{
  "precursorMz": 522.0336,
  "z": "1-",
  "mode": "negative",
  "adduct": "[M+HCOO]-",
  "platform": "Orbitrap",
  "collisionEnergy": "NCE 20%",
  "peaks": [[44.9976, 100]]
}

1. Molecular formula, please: C20H20BrN3O4S
2. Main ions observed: 44.9976 CHO2-
3. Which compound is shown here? 2-[4-(1,1-dioxido-1,2-benzisothiazol-3-yl)-1-piperazinyl]ethyl 2-bromobenzoate
4. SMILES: O=C(OCCN1CCN(C2=NS(=O)(=O)c3ccccc32)CC1)c1ccccc1Br
